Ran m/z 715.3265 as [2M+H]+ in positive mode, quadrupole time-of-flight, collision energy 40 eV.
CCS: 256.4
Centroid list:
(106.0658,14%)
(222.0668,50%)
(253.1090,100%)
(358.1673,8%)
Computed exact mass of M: 357.1590. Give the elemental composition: C21H19N5O. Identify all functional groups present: amide; benzene ring; pyridine; pyrazole; pyrimidine. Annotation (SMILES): c12nccc(-c3ccccc3)n1ncc2C(=O)N(C)CCc1ccncc1.
